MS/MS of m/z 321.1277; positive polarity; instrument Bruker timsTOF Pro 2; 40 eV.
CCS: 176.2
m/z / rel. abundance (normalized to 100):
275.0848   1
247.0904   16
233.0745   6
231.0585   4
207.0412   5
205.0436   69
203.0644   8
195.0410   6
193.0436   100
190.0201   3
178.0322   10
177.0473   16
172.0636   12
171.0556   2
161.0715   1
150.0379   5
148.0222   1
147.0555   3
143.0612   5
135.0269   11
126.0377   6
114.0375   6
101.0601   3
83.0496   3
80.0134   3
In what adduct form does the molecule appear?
[M+H]+
What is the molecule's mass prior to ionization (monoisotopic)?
320.1195
How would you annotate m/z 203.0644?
C11H11N2S+
What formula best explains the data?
C16H20N2O3S
Which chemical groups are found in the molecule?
ester; thiophene
Structure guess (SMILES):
CCOC(=O)CCCCn1nc(-c2ccc(C)s2)ccc1=O
